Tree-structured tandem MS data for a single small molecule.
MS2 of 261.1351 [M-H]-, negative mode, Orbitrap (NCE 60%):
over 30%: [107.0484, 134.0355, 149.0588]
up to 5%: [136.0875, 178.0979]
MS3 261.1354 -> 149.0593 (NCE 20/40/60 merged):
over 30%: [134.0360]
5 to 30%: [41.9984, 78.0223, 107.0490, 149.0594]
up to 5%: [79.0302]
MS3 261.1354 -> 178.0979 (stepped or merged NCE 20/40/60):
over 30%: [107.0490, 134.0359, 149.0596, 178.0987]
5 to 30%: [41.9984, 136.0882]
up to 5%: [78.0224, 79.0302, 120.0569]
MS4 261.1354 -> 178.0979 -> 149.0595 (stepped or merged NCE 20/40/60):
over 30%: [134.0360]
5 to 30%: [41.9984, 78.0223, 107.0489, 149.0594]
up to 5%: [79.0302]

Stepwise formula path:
C13H17N4O2- -(C6H10NO)-> C7H7N3O-
C13H17N4O2- -(C4H5NO)-> C9H12N3O- -(C2H5)-> C7H7N3O-
What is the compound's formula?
C13H18N4O2
Proposed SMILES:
N(CC)(C(C)=O)c1ccc(NC(=O)NC2CC2)cn1
